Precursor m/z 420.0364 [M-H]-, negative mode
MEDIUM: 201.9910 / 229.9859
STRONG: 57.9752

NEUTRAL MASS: 421.0442
FORMULA: C22H15NO4S2
FRAGMENTS: 57.9752 CNS-
GROUPS: carboxylic acid, lactam, thioether, benzene ring, furan
SMILES: C(=C1SC(=S)N(Cc2ccccc2)C1=O)c1ccc(-c2ccc(C(=O)O)cc2)o1
NAME: Leukadherin-1
INSTRUMENT: Orbitrap ID-X
COLLISION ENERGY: 60% (normalized)
